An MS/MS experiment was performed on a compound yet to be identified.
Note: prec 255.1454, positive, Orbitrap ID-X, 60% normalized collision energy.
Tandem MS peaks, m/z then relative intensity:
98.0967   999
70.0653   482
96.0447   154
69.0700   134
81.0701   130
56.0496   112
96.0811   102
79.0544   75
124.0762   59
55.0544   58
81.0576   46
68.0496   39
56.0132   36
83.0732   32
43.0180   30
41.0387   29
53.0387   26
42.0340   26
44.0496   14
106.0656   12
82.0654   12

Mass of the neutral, [M+H]+ basis: 255.1454 - 1.0073 = 254.1381 Da
4 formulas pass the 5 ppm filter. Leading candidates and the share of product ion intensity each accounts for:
C11H18N4O3 +0.9 ppm, 100%
C9H20F2N4S +1.8 ppm, 86%
C8H19FN4O4 -3.6 ppm, 75%
For C11H18N4O3, m/z 96.0447 corresponds to C5H6NO+; C9H20F2N4S offers no such fragment.
Result: C11H18N4O3 explains the most MS/MS signal at +0.9 ppm, RDBE 5.
Major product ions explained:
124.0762 C7H10NO+, loss of C4H9N3O2
98.0967 C6H12N+, loss of C5H7N3O3
96.0811 C6H10N+, loss of C5H9N3O3
96.0447 C5H6NO+, loss of C6H13N3O2
81.0701 C6H9+, loss of C5H10N4O3
79.0544 C6H7+, loss of C5H12N4O3
70.0653 C4H8N+, loss of C7H11N3O3
69.0700 C5H9+, loss of C6H10N4O3
56.0496 C3H6N+, loss of C8H13N3O3
Product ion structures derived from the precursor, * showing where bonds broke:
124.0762 *C(=O)N1CCCC(*)(C)C1
98.0967 *N1CCCC(*)(C)C1
96.0811 *N1CCCC(*)(C)C1
96.0447 *N1CCCC(*)(O)C1
These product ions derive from Cc1nc(CNC(=O)N2CCCC(C)(O)C2)no1, molecular formula C11H18N4O3.
